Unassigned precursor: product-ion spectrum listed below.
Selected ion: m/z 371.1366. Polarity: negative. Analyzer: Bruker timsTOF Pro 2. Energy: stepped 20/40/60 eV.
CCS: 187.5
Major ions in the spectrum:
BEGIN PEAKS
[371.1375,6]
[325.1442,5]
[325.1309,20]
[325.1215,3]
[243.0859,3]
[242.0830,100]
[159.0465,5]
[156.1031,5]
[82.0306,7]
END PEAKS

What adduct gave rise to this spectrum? [M+HCOO]-. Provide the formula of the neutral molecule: C17H18N4O3. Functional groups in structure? amide; alcohol; benzene ring; pyrrolidine; furan. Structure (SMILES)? Cc1c(C(=O)N2CCC(O)(Cn3ccnn3)C2)oc2ccccc12. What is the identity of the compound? 1-(3-methyl-1-benzofuran-2-carbonyl)-3-[(1H-1,2,3-triazol-1-yl)methyl]pyrrolidin-3-ol.
